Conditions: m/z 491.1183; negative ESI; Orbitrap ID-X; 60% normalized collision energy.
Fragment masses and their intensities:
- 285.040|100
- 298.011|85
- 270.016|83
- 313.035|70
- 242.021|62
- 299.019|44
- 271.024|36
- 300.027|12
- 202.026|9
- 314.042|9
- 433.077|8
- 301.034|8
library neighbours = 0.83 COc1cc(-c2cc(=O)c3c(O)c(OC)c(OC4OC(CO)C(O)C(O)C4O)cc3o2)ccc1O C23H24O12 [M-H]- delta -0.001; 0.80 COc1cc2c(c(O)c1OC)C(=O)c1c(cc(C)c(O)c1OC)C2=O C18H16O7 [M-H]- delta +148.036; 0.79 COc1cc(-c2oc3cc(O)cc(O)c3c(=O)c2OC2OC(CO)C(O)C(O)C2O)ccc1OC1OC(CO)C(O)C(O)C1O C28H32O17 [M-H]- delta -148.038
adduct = [M-H]-
formula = C23H24O12
class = Benzenoids > Anthracenes
groups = ketone; phenol; alcohol; methoxy; glycoside; benzene ring
smiles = COc1c(OC2OC(CO)C(O)C(O)C2O)cc2c(c1O)C(=O)c1c(cc(C)c(O)c1OC)C2=O
name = 3-(beta-D-Glucopyranosyloxy)-1,7-dihydroxy-2,8-dimethoxy-6-methyl-9,10-anthracenedione
reported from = Senna obtusifolia, Senna tora
